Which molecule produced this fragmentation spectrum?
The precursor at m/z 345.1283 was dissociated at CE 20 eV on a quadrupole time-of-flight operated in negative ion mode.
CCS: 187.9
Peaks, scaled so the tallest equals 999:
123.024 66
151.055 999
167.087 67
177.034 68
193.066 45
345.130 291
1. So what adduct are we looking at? [M-H]-
2. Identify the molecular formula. C18H22N2O3S
3. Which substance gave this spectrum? 2-{[1,1'-biphenyl]-4-yl}-N-(2-ethanesulfonamidoethyl)acetamide
4. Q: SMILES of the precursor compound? CCS(=O)(=O)NCCNC(=O)Cc1ccc(-c2ccccc2)cc1
